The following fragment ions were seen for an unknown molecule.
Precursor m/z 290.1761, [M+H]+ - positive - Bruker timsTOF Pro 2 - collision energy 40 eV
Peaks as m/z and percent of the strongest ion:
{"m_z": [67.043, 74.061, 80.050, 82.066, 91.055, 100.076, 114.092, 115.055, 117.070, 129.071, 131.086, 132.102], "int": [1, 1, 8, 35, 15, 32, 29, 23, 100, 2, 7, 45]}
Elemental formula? C17H23NO3. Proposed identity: 1-[(2S,4S)-2-(hydroxymethyl)-4-methoxypyrrolidin-1-yl]-5-phenylpent-4-en-1-one. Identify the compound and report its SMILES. COC1CC(CO)N(C(=O)CCC=Cc2ccccc2)C1.
